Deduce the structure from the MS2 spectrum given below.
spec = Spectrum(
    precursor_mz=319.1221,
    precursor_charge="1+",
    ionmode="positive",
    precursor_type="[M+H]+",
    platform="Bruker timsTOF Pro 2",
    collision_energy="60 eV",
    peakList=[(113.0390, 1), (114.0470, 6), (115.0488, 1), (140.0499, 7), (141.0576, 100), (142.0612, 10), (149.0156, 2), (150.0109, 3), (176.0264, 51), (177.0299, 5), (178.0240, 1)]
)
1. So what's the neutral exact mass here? 318.1135
2. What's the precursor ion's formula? C17H20ClN2O2+
3. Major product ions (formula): 176.0264 C10H7ClN+; 141.0576 C10H7N+; 140.0499 C10H6N+
4. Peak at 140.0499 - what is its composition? C10H6N+
5. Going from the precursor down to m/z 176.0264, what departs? C7H13NO2
6. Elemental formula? C17H19ClN2O2
7. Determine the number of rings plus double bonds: 9
8. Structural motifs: ester, methoxy, tertiary amine, benzene ring, pyridine, pyrrolidine, aryl chloride
9. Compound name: rac-methyl (3R,4R)-1-[(5-chloroquinolin-8-yl)methyl]-4-methylpyrrolidine-3-carboxylate
10. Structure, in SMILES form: COC(=O)C1CN(Cc2ccc(Cl)c3cccnc23)CC1C
